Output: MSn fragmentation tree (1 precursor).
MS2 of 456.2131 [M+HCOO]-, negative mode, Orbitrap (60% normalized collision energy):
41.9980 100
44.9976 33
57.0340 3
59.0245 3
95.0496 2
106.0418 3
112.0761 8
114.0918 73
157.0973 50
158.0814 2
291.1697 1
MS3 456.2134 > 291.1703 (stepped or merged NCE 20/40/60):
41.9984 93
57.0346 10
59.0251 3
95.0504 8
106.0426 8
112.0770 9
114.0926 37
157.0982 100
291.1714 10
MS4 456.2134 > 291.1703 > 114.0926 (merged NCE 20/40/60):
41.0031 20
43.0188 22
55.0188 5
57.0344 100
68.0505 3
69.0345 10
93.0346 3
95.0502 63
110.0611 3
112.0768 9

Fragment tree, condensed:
C24H30N3O6- -(C8H7NO3)-> C16H23N2O3- -(C10H11NO2)-> C6H12NO-
formula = C23H29N3O4
smiles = COc1ccc(CCNC(=O)NC2CCCC(OC(=O)Nc3ccccc3)C2)cc1
